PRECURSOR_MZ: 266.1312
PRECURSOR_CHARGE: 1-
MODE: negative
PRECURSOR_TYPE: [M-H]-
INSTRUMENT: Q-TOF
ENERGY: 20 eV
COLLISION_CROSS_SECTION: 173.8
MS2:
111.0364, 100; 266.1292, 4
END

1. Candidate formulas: C13H18FN3O2 (+0.6 ppm), C12H23ClFNO2 (-6.2 ppm), C13H21N3OS (-7.7 ppm); 11 CHNOPSFCl formulas within 10 ppm
2. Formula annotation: C13H18FN3O2
3. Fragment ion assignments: 111.0364 C5H4FN2-
4. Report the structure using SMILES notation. O=C(NCC1(CCOC)CC1)Nc1ccncc1F
